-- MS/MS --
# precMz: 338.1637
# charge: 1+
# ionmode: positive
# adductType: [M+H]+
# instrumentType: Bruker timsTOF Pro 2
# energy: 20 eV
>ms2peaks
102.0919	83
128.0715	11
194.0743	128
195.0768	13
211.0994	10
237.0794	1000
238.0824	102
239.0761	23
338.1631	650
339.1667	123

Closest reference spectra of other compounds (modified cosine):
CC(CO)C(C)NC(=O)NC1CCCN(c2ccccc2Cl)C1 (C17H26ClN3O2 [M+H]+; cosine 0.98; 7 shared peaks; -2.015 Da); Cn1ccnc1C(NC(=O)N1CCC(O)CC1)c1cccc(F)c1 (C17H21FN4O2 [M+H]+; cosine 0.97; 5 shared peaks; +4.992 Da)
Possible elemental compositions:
C13H25FN3O4P (-0.7 ppm), C17H24ClN3O2 (+2.1 ppm), C16H24N3O3P (+2.7 ppm), C13H17F2N9 (-3.2 ppm), C9H21FN9O2P (+7.2 ppm); 39 CHNOPSFCl formulas within 10 ppm
Proposed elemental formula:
C17H24ClN3O2
Translate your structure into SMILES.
N1(c2ccccc2Cl)CCCC(NC(=O)N2CCCC2CO)C1
